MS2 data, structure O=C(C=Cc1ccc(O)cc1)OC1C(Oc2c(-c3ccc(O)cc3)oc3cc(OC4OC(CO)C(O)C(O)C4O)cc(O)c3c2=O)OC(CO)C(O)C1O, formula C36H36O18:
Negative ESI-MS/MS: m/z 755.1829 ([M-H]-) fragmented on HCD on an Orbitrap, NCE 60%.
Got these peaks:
up to 5% | 63.024 [C5H3-]	83.014 [C4H3O2-]	119.050 [C8H7O-]	163.004	169.014 [C7H5O5-]	185.060 [C12H9O2-]	187.040 [C11H7O3-]	213.055 [C13H9O3-]	241.050 [C14H9O4-]	283.024 [C15H7O6-]
5 to 30% | 107.014 [C6H3O2-]	117.034 [C8H5O-]	145.029 [C9H5O2-]	151.003 [C7H3O4-]	227.034 [C13H7O4-]	229.050 [C13H9O4-]	255.029 [C14H7O5-]	257.044 [C14H9O5-]	284.031 [C15H8O6-]
over 30% | 285.039 [C15H9O6-]
